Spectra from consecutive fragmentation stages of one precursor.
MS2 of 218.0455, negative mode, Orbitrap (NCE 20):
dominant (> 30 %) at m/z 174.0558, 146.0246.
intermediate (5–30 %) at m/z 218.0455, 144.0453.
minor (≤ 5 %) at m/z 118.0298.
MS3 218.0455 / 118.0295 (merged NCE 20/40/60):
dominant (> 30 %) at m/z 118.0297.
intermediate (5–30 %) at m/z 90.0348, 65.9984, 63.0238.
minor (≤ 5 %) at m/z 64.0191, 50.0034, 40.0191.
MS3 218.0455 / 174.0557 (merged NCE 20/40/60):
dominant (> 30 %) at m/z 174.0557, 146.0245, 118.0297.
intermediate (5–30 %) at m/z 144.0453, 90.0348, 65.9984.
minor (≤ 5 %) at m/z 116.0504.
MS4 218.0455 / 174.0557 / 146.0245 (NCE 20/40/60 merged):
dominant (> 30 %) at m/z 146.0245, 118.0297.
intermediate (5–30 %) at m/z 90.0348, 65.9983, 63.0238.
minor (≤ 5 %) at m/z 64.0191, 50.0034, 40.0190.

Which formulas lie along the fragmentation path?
C11H8NO4-, minus C4H4O3 gives C7H4NO-
C11H8NO4-, minus CO2 gives C10H8NO2-, minus C2H4 gives C8H4NO2-
1. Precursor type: [M-H]-
2. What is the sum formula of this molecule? C11H9NO4
3. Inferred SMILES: O=C(O)c1cc2cc3c(cc2[nH]1)OCCO3
